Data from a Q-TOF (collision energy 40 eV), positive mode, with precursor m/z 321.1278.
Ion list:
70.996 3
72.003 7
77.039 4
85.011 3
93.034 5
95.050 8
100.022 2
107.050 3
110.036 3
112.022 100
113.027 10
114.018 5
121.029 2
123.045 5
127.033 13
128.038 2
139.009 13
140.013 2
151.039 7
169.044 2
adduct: [M+H]+
neutral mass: 320.1195
precursor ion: C16H21N2O3S+
diagnostic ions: 77.039 = phenyl
formula: C16H20N2O3S
rdbe: 8
name: N-[(4-methyl-1,3-thiazol-2-yl)methyl]-2-(2-propoxyphenoxy)acetamide
smiles: c1cccc(OCCC)c1OCC(=O)NCc1nc(C)cs1
